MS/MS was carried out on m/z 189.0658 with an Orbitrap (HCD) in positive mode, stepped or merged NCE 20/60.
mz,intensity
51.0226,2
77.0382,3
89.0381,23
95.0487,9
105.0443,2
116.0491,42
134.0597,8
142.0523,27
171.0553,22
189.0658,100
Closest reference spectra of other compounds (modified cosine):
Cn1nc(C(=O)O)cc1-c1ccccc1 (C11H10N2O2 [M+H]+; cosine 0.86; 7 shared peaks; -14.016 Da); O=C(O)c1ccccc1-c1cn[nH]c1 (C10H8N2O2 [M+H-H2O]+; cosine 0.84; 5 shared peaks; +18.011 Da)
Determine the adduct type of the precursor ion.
[M+H]+
Candidate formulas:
C10H8N2O2 (-0.3 ppm), C7H12ClF3 (+3.0 ppm), C5H9ClN6 (+4.3 ppm)
Write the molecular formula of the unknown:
C10H8N2O2
Fragment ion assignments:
171.0553 C10H7N2O+, 142.0523 C9H6N2+
Characteristic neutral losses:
H2O (water) to 171.0553
Which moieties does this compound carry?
carboxylic acid, benzene ring, pyrazole
Output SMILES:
O=C(O)c1ccn(-c2ccccc2)n1
